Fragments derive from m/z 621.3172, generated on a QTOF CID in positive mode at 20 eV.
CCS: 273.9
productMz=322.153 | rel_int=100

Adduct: [2M+Na]+
Neutral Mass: 299.1634
Formula: C17H21N3O2
Fragments: 322.153 C17H21N3NaO2+
